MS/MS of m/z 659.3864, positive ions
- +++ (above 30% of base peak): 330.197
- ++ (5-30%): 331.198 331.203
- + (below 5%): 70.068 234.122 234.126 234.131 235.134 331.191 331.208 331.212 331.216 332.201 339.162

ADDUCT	[2M+H]+
FORMULA	C19H24FN3O
NAME	1-[2-(3,5-dimethyl-1H-pyrazol-4-yl)pyrrolidin-1-yl]-3-(4-fluorophenyl)butan-1-one
SMILES	Cc1n[nH]c(C)c1C1CCCN1C(=O)CC(C)c1ccc(F)cc1
INSTRUMENT	Bruker timsTOF Pro 2
COLLISION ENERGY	40 eV
CCS	244.9
